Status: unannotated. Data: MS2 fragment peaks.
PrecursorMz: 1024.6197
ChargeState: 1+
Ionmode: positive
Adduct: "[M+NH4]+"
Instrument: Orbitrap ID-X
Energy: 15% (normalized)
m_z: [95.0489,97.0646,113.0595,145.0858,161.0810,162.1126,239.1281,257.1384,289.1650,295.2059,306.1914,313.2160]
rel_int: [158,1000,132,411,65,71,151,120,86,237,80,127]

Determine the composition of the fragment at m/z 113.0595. C6H9O2+
Molecular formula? C54H86O17
Biosynthetic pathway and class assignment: Terpenoids; Steroids; Pregnane steroids
Suggested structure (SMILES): C1(OC2CC(OC)C(O)C(C)O2)C(C)OC(OC2C(C)OC(OC3C(C)OC(OC4CCC5(C)C(=CCC6C5CC(OC(=O)C(C)=CC)C5(C)C(C(C)=O)CCC65O)C4)CC3OC)CC2OC)CC1OC
Genus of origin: Hoodia
